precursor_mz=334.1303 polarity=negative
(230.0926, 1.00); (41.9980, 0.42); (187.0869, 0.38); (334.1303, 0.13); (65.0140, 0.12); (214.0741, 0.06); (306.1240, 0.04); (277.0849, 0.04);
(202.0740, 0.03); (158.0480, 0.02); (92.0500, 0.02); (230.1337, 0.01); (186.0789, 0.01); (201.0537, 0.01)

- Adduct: [M-H]-
- Anyone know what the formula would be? C18H17N5O2
- Give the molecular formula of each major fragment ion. 230.0926 C12H12N3O2-; 187.0869 C11H11N2O-; 65.0140 C3HN2-; 41.9980 CNO-
- Which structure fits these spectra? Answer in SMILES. CCOc1cccc(-c2cc(C(=O)NN=Cc3cccnc3)[nH]n2)c1
- MS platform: Orbitrap ID-X
- CE: 30% (normalized)
